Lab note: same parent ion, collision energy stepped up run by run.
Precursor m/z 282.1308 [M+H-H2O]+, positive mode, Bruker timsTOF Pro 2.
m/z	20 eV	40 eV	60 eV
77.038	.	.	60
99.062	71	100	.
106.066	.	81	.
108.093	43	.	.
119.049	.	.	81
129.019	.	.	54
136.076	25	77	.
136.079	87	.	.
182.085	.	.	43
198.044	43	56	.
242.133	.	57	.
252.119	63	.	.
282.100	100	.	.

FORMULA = C15H19F2NO3
SMILES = C1(C(=O)Nc2ccc(OC)c(CO)c2)CCC(F)(F)CC1
